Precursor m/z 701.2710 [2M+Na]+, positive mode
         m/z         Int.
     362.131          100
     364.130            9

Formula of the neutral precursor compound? C19H21N3OS
Formula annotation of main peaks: 362.131 C19H21N3NaOS+
Unsaturation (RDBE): 11
Instrument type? Bruker timsTOF Pro 2
Collision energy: 20 eV
Collision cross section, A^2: 251.2
